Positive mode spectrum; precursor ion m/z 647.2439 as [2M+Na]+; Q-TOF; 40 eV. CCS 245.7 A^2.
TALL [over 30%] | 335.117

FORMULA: C18H17FN2O2
